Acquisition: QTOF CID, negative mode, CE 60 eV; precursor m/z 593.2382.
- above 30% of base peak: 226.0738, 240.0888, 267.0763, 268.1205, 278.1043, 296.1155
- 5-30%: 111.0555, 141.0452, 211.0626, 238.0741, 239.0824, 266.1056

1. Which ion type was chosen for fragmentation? [2M-H]-
2. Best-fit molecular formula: C15H15N5O2
3. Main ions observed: 296.1155 C15H14N5O2-; 278.1043 C15H12N5O-; 268.1205 C14H14N5O-; 240.0888 C12H10N5O-; 226.0738 C11H8N5O-
4. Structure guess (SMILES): c1ccccc1-n1ncc2c(=O)[nH]c(NC3(CO)CC3)nc21
